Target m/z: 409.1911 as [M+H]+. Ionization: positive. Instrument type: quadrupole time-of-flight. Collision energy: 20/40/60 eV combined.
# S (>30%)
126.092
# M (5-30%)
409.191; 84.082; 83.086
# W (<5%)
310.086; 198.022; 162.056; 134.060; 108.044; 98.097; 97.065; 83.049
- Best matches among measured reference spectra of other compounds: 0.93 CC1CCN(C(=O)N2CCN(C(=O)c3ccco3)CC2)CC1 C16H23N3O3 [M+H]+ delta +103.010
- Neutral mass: 408.1831
- From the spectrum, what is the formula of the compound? C19H28N4O4S
- Write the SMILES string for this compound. C1CN(C(=O)N2CCN(S(=O)(=O)c3ccc(NC(C)=O)cc3)CC2)CCC1C
